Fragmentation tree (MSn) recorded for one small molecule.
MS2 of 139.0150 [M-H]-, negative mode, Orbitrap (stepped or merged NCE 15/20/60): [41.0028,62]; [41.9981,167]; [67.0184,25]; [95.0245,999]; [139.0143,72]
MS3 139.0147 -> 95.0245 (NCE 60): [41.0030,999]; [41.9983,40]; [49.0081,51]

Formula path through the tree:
C5H3N2O3- -(CO2)-> C4H3N2O-
{"formula": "C5H4N2O3", "smiles": "O=C(O)c1ccc(=O)[nH]n1"}
